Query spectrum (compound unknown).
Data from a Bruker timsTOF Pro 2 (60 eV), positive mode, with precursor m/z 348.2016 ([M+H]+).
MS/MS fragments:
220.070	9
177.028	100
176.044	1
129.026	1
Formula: C15H24F3N5O
Smiles: n1c(C(F)(F)F)cc(C(=O)NCCN2CCN(C)C(C)(C)C2)n1C
